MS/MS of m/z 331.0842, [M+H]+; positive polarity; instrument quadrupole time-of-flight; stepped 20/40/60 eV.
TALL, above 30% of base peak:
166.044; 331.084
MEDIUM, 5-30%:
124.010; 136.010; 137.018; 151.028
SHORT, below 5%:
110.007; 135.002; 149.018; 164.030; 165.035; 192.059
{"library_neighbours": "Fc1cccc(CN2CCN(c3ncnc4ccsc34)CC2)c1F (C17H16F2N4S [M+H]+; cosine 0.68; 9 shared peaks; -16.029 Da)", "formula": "C13H13F3N4OS", "smiles": "CN(c1ncnc2ccsc12)C1CCN(CC(F)(F)F)C1=O"}
